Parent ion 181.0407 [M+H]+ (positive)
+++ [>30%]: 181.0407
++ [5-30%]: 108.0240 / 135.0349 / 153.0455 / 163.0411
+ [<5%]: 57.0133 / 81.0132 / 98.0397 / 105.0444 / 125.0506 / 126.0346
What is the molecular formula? C8H5FN2O2. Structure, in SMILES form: O=C(O)c1cc(F)cc2[nH]cnc12. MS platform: Orbitrap ID-X. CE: stepped or merged NCE 20/60.
